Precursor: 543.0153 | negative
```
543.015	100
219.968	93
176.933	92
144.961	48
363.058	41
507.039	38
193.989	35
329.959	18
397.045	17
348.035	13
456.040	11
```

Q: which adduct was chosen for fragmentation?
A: [M-H]-
Q: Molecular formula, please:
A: C23H17Cl2F3N2O4S
Q: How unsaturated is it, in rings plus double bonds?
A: 14
Q: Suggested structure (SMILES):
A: COc1cc2c(cc1OC)CN(C(=O)c1c(Sc3c(Cl)cccc3Cl)cc(C(F)(F)F)[nH]c1=O)C2
Q: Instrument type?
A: Orbitrap ID-X
Q: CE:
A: 30% (normalized)
